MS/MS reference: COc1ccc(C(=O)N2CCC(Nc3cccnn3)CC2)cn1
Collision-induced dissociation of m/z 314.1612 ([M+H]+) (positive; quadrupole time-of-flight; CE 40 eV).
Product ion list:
M/Z | INTENSITY
136.040 | 1.000
108.045 | 0.101
95.013 | 0.082
CCS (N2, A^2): 174.8
